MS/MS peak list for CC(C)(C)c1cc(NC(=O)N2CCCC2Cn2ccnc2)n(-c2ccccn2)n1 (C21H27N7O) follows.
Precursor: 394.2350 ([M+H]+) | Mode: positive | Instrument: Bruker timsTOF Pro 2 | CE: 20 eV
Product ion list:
strong (>30%): 326.1979 394.2359
medium (5-30%): 152.1192 243.1252
weak (<5%): 84.0813
CCS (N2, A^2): 205.5
